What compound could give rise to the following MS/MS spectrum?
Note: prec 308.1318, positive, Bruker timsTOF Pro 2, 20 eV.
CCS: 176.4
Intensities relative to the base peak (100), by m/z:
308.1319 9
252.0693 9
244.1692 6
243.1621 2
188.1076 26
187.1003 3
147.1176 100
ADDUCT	[M+H]+
FORMULA	C16H21NO3S
GROUPS	sulfone, benzene ring
NAME	5-{[(4-tert-butylphenyl)methanesulfonyl]methyl}-3-methyl-1,2-oxazole
SMILES	Cc1cc(CS(=O)(=O)Cc2ccc(C(C)(C)C)cc2)on1
